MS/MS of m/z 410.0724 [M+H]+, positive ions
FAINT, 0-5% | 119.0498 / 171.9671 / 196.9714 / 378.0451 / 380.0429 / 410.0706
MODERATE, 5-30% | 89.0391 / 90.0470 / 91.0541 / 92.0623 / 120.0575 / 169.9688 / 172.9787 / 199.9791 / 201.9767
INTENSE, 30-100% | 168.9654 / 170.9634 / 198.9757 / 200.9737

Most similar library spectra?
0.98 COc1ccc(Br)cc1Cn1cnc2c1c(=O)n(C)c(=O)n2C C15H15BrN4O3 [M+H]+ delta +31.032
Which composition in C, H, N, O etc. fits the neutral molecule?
C17H20BrN3O4
What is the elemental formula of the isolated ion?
C17H21BrN3O4+
What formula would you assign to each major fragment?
198.9757 C8H8BrO+; 168.9654 C7H6Br+; 120.0575 C6H6N3+; 92.0623 C7H8+; 90.0470 C7H6+; 89.0391 C7H5+
Top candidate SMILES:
COCCn1nc(C(=O)N(C)Cc2cc(Br)ccc2OC)ccc1=O
Which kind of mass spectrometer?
Bruker timsTOF Pro 2
Energy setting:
20/40/60 eV combined
CCS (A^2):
179.2
